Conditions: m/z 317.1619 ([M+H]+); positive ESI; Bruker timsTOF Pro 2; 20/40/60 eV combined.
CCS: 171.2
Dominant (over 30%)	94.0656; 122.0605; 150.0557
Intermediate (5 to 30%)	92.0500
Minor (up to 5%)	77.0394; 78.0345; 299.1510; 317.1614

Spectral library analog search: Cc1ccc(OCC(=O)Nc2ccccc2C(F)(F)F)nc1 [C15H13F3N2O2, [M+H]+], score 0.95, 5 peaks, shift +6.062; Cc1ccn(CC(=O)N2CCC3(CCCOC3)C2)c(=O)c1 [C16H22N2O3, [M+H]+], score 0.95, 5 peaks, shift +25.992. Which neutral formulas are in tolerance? C15H25ClN2O3 (-2.4 ppm), C8H22ClFN8O2 (+2.5 ppm), C16H20N4O3 (+3.4 ppm), C10H22F2N4O5 (-3.8 ppm), C12H25FO8 (+4.0 ppm); 35 CHNOPSFCl formulas within 10 ppm. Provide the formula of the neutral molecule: C16H20N4O3. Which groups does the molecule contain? amide; pyridine; pyrazole. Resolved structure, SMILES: Cc1ccn(CC(=O)NC2CCOC2c2ccnn2C)c(=O)c1. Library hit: N-[(2S,3S)-2-(1-methyl-1H-pyrazol-5-yl)oxolan-3-yl]-2-(4-methyl-2-oxo-1,2-dihydropyridin-1-yl)acetamide.
